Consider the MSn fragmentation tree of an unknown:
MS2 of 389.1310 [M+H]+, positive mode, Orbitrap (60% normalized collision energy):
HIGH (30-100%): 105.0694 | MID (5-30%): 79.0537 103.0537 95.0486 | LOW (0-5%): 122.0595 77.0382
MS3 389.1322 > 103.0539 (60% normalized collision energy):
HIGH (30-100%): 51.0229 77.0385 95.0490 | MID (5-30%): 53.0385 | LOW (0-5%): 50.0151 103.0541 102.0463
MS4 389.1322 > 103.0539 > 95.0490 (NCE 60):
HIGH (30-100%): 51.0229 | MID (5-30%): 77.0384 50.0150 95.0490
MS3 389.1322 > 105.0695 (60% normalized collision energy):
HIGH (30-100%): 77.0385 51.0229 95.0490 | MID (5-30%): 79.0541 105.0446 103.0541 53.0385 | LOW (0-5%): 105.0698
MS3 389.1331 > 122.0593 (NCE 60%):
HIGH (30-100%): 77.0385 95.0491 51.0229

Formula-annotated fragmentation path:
C23H21N2O2S+ -(C15H14N2O2S)-> C8H7+
C23H21N2O2S+ -(C15H12N2O2S)-> C8H9+
formula: C23H20N2O2S
smiles: Oc1ccc(-c2csc(=Nc3ccccc3)n2CCc2ccccc2)c(O)c1
